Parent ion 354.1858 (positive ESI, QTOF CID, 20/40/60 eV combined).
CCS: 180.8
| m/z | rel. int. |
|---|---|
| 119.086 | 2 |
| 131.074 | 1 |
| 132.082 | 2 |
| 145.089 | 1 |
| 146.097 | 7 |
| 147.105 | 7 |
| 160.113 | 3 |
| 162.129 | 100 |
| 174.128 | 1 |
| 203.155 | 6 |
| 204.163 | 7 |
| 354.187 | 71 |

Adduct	[M+H]+
Neutral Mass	353.1773
Formula	C17H27N3O3S
Precursor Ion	C17H28N3O3S+
Fragments	204.163 C13H20N2+, 203.155 C13H19N2+, 162.129 C11H16N+, 160.113 C11H14N+, 147.105 C10H13N+, 146.097 C10H12N+
Groups	aniline nitrogen, sulfonamide, benzene ring, piperazine, morpholine
Smiles	Cc1cc(C)c(N2CCN(S(=O)(=O)N3CCOCC3)CC2)c(C)c1
